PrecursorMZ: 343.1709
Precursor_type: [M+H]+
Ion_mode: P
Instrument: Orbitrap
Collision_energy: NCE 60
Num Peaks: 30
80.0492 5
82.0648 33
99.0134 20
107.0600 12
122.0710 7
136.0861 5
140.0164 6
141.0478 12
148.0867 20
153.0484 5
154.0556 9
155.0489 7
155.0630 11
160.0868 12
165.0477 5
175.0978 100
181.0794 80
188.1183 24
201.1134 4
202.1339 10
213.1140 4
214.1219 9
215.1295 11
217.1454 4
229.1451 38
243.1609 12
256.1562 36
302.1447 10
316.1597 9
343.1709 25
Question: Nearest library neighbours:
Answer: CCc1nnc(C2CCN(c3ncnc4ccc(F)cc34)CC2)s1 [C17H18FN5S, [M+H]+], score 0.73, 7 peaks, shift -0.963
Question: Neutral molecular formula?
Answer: C17H22N6S
Question: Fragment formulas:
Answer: 229.1451 C13H17N4+, 188.1183 C11H14N3+, 181.0794 C9H13N2S+, 175.0978 C9H11N4+, 160.0868 C9H10N3+, 148.0867 C8H10N3+, 141.0478 C6H9N2S+, 82.0648 C5H8N+
Question: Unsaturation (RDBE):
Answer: 10
Question: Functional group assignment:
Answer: piperidine, pyrazole, pyrimidine
Question: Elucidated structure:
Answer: CCc1nnc(C2CCN(c3cc(C)nc4cc(C)nn34)CC2)s1
